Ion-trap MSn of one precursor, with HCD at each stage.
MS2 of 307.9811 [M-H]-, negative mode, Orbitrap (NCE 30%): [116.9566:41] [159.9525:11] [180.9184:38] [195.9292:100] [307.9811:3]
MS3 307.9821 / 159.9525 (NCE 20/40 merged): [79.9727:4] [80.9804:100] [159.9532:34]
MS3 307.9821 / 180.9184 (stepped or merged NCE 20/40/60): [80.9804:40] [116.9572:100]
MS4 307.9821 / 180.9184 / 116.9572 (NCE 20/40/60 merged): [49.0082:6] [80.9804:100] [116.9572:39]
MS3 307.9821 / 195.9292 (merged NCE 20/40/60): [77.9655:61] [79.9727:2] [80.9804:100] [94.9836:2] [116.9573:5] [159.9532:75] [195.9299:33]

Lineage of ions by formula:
C10H11ClNO4S2-, minus C6H9ClO2 gives C4H2NO2S2-
C10H11ClNO4S2-, minus C6H9NO2 gives C4H2ClO2S2-, minus O2S gives C4H2ClS-
C10H11ClNO4S2-, minus C6H8O2 gives C4H3ClNO2S2-
Question: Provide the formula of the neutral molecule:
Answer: C10H12ClNO4S2
Question: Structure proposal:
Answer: O=C(O)C1(NS(=O)(=O)c2ccc(Cl)s2)CCCC1
